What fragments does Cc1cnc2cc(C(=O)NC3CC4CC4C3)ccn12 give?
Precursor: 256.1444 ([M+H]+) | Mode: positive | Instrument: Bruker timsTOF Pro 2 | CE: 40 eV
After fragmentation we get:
{"MZ": [176.083,131.061,132.069,133.077,256.145,202.098,161.072,200.083,158.072],
 "RelativeIntensity": [100,23,19,19,16,5,5,4,3]}
